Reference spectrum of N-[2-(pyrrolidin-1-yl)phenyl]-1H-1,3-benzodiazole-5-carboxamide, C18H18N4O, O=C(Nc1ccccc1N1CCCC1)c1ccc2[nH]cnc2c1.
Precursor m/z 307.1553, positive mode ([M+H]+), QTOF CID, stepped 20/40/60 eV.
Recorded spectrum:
<pre>
[83.061,15]
[90.034,13]
[98.085,10]
[102.034,7]
[117.046,51]
[130.031,10]
[131.061,5]
[145.040,100]
[161.108,5]
[228.113,13]
[289.144,4]
[307.156,34]
</pre>
CCS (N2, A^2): 174.7
